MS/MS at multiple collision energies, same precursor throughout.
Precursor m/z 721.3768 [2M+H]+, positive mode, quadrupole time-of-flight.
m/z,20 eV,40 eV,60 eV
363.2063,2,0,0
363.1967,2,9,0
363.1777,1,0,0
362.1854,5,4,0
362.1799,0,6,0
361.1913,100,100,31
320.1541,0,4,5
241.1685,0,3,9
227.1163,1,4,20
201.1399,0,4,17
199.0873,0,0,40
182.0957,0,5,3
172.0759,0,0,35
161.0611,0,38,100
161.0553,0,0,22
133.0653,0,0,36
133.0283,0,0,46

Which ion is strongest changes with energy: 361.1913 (C23H25N2O2+) at the low end, 161.0611 (C10H9O2+) at the high end.
Based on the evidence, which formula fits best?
C23H24N2O2
Structure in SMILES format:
C=CCOc1ccccc1C(=O)N1CCC(c2c[nH]c3ccccc23)CC1
